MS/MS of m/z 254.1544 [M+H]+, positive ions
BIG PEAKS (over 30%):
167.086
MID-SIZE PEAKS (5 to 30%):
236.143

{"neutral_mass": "253.1467", "candidate_formulas": "C9H21ClFN5 (+0.7 ppm), C17H19NO (+1.8 ppm), C14H20FNO2 (-2.7 ppm), C7H17F2N7O (+3.4 ppm), C9H23N3O3S (+4.4 ppm)", "formula": "C17H19NO", "neutral_losses": "H2O (water) to 236.143", "smiles": "CC1C(O)CN1C(c1ccccc1)c1ccccc1", "instrument": "Orbitrap ID-X", "collision_energy": "20% (normalized)"}
